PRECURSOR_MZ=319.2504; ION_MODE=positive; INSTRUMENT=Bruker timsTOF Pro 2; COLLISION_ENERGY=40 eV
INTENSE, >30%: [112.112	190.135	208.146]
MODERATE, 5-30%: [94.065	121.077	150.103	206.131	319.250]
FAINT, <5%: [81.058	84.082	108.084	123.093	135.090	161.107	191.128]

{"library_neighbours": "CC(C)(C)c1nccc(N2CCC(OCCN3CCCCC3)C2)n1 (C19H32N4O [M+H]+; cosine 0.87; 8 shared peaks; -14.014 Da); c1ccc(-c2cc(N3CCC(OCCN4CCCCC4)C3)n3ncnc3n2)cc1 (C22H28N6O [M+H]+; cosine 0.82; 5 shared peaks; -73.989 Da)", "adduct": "[M+H]+", "neutral_mass": "318.2420", "formula": "C18H30N4O", "fragments": "208.146 C11H18N3O+, 190.135 C11H16N3+, 112.112 C7H14N+", "smiles": "CCc1nc(C)cc(N2CCC(OCCN3CCCCC3)C2)n1"}
